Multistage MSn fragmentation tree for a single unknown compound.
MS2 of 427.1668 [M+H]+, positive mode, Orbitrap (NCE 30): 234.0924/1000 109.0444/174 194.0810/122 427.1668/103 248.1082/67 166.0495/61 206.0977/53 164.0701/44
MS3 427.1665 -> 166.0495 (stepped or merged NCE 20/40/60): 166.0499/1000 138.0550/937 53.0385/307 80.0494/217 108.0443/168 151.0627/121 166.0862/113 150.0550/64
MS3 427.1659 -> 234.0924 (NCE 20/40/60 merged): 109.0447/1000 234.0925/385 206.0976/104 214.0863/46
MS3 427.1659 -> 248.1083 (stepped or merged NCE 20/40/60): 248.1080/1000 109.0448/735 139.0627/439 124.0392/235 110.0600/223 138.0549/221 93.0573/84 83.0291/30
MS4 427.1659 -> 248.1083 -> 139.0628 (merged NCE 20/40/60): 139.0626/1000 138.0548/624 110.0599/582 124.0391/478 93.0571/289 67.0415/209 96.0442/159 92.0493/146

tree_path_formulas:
C23H24FN2O5+ -(C15H16FNO2)-> C8H8NO3+
C23H24FN2O5+ -(C10H11NO3)-> C13H13FNO2+
C23H24FN2O5+ -(C9H9NO3)-> C14H15FNO2+ -(C7H6F)-> C7H9NO2+
1. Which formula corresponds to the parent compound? C23H23FN2O5
2. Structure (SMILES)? COc1ccc(NC(=O)Cn2cc(OCc3ccccc3F)c(=O)cc2C)c(OC)c1
